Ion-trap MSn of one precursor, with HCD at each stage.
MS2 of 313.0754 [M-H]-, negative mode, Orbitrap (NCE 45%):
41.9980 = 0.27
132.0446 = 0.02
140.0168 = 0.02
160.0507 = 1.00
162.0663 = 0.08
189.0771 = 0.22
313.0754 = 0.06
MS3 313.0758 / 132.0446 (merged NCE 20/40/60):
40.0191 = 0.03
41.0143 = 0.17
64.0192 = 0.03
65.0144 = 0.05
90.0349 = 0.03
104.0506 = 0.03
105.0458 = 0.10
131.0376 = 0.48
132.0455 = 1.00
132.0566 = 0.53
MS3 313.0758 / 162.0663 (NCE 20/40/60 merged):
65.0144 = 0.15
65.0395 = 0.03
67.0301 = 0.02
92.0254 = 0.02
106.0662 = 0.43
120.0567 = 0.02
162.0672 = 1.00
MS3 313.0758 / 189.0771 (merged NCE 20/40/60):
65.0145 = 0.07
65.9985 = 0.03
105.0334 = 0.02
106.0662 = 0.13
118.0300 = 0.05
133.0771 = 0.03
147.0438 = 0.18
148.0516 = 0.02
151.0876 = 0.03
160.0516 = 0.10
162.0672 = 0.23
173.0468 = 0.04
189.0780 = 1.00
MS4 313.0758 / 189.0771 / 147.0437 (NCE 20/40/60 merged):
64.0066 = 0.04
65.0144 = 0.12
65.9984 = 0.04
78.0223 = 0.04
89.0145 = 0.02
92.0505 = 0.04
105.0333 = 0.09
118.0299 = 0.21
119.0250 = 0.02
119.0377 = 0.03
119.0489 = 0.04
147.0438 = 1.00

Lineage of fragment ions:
C15H13N4O2S-, minus C7H5NOS gives C8H8N3O-
C15H13N4O2S-, minus C6H4OS gives C9H9N4O-, minus C2H4N gives C7H5N3O-
What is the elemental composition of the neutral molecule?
C15H14N4O2S
Output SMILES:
c1c[nH]n2c(=O)c3c(nc12)CCN(C(=O)Cc1cccs1)C3
